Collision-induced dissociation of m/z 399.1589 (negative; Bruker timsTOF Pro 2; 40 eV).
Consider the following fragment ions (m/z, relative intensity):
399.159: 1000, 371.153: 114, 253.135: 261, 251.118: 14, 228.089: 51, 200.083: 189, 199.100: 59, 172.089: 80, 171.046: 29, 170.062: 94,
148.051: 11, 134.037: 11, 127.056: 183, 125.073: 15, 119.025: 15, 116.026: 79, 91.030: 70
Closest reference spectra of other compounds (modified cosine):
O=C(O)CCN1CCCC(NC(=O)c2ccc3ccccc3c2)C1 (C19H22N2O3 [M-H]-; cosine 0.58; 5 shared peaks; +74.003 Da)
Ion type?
[M-H]-
exact_mass_neutral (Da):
400.1648
Chemical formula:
C22H20N6O2
Annotated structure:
c1ccc2cc(C(=O)NC3CCCN(C(=O)c4cnc5[nH]nnc5c4)C3)ccc2c1
